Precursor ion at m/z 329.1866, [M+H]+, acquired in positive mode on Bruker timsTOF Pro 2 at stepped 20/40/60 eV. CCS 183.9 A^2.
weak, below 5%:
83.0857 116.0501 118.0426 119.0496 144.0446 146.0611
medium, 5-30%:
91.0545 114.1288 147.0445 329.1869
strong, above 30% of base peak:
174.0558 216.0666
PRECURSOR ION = C19H25N2O3+
FORMULA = C19H24N2O3
RDBE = 9
SMILES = c1cc(C)cc2c1C(=O)N(CCC(=O)N(C)CC1CCCC1)C2=O
